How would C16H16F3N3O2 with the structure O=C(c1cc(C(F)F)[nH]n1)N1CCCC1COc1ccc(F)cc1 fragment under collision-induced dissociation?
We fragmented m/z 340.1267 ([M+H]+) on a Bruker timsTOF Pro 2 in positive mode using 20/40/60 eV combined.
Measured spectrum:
Mz = [69.0141, 84.0813, 97.0089, 125.0149, 145.0212, 174.0477, 228.0947, 340.1271];
RelativeIntensity = [6, 30, 18, 14, 100, 4, 95, 53];
annotation = ["", "C5H10N+", "", "C5H2FN2O+", "C5H3F2N2O+", "C6H6F2N3O+", "C10H12F2N3O+", "C16H17F3N3O2+"]
